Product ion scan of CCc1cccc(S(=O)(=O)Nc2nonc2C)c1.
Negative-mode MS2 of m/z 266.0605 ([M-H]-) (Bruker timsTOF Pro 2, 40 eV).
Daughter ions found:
63.9637:17[O2S-] 105.0718:42[C8H9-] 121.0661:14 169.0328:100[C8H9O2S-] 170.0033:5 185.0282:17 194.0146:2 209.0383:7
Collision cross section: 159.3
